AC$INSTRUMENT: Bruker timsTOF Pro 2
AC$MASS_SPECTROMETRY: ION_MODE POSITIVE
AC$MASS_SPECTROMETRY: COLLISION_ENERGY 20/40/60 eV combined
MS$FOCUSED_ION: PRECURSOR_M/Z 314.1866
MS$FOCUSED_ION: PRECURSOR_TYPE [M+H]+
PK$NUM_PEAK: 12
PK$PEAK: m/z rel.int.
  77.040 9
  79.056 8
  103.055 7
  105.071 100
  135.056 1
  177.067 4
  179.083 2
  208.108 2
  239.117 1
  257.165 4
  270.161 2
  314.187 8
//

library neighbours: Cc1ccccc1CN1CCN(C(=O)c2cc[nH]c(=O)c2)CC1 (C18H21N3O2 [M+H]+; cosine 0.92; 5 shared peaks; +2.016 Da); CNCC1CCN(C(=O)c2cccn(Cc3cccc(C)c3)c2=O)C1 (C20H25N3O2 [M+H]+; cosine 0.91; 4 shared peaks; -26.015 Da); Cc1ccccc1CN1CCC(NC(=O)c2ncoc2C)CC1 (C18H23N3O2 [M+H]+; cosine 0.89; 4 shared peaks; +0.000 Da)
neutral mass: 313.1790
candidate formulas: C18H23N3O2 (+0.9 ppm), C13H29FNO4P (-8.0 ppm), C16H22F3N3 (+8.8 ppm), C14H19N9 (+9.5 ppm); 26 CHNOPSFCl formulas within 10 ppm
formula: C18H23N3O2
fragments: 177.067 C9H9N2O2+, 105.071 C8H9+, 103.055 C8H7+, 79.056 C6H7+, 77.040 C6H5+
diagnostic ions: 77.040 = phenyl
smiles: Cc1cccc(CN(C)C(=O)c2n[nH]c3c2CC(C)OC3C)c1
